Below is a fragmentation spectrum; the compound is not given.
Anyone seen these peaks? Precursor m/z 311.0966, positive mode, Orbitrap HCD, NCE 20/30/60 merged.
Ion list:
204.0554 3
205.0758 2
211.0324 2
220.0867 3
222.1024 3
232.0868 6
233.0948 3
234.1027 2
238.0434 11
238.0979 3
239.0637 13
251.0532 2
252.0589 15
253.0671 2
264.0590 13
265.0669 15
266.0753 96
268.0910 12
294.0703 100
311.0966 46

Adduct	[M+H]+
Formula	C16H14N4OS
Smiles	c1cncc(-c2c(C#N)c(SCC(N)=O)nc3c2CCC3)c1
Name	2-{[3-cyano-4-(3-pyridinyl)-6,7-dihydro-5H-cyclopenta[b]pyridin-2-yl]sulfanyl}acetamide
